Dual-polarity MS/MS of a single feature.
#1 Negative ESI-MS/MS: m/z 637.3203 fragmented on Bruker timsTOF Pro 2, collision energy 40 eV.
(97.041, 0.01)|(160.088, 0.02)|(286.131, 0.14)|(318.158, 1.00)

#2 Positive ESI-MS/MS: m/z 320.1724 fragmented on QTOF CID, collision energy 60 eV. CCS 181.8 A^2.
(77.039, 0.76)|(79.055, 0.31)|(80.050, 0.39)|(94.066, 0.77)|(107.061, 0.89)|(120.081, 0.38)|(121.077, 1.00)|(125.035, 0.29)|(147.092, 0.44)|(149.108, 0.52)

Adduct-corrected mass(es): 319.1638 from 637.3203 as [2M-H]-; 319.1651 from 320.1724 as [M+H]+.
What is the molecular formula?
C15H21N5O3
Note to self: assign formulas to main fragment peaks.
from the [M+H]+ precursor, 149.108 C9H13N2+; 147.092 C9H11N2+; 121.077 C7H9N2+; 107.061 C6H7N2+; 80.050 C5H6N+
Structure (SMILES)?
COCCn1ncc2c1C(NC(=O)c1cn(C)c(=O)[nH]1)CCC2
